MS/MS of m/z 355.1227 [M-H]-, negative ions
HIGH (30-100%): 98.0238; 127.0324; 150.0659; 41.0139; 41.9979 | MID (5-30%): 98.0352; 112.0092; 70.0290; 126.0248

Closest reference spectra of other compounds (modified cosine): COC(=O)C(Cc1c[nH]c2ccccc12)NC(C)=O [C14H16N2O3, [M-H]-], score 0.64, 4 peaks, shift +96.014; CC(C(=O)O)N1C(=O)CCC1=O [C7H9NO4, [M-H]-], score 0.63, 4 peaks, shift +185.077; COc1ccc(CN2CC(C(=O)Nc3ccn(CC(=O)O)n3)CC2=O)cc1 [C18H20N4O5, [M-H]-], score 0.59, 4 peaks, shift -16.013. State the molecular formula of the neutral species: C18H20N4O2S. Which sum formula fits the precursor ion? C18H19N4O2S-. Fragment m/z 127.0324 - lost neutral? C13H12N2O2. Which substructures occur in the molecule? amide, benzene ring, indole, thiazole. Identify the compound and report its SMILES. CC(=O)NC(Cc1c[nH]c2ccccc12)C(=O)Nc1nc(C)c(C)s1. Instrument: Orbitrap ID-X. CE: NCE 60.
